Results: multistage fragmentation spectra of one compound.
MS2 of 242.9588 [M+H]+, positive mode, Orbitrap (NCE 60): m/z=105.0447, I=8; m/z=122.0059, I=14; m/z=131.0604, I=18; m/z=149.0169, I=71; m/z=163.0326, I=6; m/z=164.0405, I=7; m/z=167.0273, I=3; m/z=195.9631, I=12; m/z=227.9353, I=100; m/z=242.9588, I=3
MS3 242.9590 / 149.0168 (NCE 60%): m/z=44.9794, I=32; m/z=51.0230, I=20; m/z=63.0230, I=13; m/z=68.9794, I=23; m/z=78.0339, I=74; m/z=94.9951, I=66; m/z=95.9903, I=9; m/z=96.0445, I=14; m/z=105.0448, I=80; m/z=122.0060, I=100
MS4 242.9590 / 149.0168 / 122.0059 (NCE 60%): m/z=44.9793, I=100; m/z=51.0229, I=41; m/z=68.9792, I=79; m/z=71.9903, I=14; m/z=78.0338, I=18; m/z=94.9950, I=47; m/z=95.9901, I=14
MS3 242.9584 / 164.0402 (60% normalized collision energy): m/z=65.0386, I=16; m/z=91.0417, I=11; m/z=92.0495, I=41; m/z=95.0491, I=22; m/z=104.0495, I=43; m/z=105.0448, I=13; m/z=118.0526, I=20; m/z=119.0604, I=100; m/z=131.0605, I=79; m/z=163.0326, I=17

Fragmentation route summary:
C8H8BrN2S+, minus CH3Br gives C7H5N2S+, minus CHN gives C6H4NS+
C8H8BrN2S+, minus Br gives C8H8N2S+
FORMULA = C8H7BrN2S
SMILES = CSc1nc2ccc(Br)cc2[nH]1
